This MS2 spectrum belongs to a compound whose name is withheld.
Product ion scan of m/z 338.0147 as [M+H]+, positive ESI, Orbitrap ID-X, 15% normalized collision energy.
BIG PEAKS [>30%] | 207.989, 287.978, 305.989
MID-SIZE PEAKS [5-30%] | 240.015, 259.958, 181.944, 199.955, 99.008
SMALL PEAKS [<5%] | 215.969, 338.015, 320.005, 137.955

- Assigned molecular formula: C14H11NO5S2
- Assigned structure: COC(=O)c1sc(-c2cccs2)cc1NC(=O)C=CC(=O)O
